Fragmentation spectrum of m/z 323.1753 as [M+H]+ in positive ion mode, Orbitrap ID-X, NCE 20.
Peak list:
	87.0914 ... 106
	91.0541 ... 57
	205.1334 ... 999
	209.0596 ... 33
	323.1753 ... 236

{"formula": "C20H22N2O2", "groups": "amide, benzene ring, piperazine", "smiles": "O=C(Cc1ccccc1)N1CCN(C(=O)Cc2ccccc2)CC1", "name": "1,4-bis(phenylacetyl)piperazine"}
